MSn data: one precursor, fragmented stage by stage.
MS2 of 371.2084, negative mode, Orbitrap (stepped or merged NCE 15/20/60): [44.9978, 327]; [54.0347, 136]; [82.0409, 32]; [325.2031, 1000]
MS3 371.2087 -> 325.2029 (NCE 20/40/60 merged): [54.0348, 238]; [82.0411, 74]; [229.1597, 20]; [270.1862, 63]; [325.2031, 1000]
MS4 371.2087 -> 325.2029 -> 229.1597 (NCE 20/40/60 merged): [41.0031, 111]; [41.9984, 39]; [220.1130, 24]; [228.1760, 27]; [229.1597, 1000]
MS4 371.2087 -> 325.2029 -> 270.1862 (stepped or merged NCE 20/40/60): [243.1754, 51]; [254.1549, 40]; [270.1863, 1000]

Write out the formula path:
C20H27N4O3- -(CH2O2)-> C19H25N4O- -(C3H4N4)-> C16H21O-
Q: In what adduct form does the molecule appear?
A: [M+HCOO]-
Q: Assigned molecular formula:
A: C19H26N4O
Q: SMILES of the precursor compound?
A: Cn1nncc1CNC(=O)c1ccc2c(c1)C(C)(C)CCC2(C)C
